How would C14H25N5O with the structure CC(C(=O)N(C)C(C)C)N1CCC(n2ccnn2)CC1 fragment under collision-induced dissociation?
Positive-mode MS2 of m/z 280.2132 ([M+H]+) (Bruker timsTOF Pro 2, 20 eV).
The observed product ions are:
{"ms2": [[86.097, 4, "C5H12N+"], [110.097, 10, "C7H12N+"], [111.105, 3, "C7H13N+"], [179.130, 100, "C9H15N4+"], [211.181, 19, "C12H23N2O+"], [280.213, 29, "C14H26N5O+"]]}
